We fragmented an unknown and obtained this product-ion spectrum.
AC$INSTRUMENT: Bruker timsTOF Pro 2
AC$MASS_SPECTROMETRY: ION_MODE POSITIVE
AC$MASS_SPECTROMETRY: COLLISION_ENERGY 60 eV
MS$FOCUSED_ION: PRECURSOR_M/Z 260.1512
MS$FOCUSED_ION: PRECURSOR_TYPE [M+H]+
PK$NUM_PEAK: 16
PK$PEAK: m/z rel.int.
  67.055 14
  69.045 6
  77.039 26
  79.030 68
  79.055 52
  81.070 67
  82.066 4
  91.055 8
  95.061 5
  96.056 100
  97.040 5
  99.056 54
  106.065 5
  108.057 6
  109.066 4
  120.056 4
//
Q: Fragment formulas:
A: 99.056 C4H7N2O+; 96.056 C4H6N3+; 81.070 C6H9+; 79.055 C6H7+; 79.030 C4H3N2+
Q: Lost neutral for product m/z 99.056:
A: C9H11N3
Q: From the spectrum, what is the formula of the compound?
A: C13H17N5O
Q: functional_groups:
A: aniline nitrogen
Q: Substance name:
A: N-[(1S,3R)-3-[(5-methyl-1,3,4-oxadiazol-2-yl)methyl]cyclopentyl]pyrazin-2-amine
Q: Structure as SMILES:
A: c1nccnc1NC1CCC(Cc2nnc(C)o2)C1
